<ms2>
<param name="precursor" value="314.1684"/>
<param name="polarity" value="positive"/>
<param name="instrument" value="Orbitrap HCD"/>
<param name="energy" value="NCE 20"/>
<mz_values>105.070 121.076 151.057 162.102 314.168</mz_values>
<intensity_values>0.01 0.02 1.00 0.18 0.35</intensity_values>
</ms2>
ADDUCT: [M+H]+
NEUTRAL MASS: 313.1613
FORMULA: C18H23N3S
PRECURSOR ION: C18H24N3S+
FRAGMENTS: 162.102 C9H12N3+; 151.057 C9H11S+
SMILES: c1ccc(N2CCN(Cc3csc4c3CCCC4)CC2)nc1
NAME: 1-(PYRIDIN-2-YL)-4-[(4,5,6,7-TETRAHYDRO-1-BENZOTHIOPHEN-3-YL)METHYL]PIPERAZINE
